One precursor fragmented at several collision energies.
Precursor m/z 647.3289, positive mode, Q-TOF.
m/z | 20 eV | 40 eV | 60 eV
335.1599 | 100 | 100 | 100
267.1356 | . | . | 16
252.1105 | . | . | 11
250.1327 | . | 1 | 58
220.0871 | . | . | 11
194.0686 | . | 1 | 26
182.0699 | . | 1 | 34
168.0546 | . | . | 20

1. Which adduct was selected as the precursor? [2M+Na]+
2. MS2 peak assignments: 335.1599 C16H20N6NaO+, 252.1105 C13H15N3NaO+, 194.0686 C10H9N3Na+, 182.0699 C9H9N3Na+, 168.0546 C10H6N3+
3. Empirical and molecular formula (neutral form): C16H20N6O
4. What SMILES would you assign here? OC1(Cn2ccnn2)CCCN(Cc2cn3ccccc3n2)C1
